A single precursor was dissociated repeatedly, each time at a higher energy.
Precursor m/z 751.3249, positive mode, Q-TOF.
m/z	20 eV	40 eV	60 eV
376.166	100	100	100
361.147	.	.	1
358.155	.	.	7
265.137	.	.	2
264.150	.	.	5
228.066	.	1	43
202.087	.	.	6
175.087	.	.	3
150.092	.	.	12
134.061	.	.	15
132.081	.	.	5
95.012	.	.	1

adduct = [2M+H]+
fragments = 376.166 C22H22N3O3+; 228.066 C13H10NO3+; 134.061 C8H8NO+
formula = C22H21N3O3
smiles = Cc1ccc(C(=O)Nc2cccc3c2CCN3C)cc1NC(=O)c1ccco1
